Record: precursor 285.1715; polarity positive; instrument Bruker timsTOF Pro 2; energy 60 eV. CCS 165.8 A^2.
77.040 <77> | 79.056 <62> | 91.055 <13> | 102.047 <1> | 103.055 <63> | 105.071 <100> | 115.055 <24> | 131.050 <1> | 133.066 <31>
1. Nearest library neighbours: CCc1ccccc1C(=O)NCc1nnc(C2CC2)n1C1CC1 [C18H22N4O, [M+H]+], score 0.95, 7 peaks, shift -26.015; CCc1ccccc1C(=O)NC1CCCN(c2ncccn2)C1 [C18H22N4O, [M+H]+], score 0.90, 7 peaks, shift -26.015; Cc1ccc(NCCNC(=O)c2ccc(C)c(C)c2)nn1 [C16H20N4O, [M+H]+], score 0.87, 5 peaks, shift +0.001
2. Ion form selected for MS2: [M+H]+
3. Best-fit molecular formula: C16H20N4O
4. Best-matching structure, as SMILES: c1ccc(CC)c(C(=O)N2CCC(n3ccnn3)CC2)c1
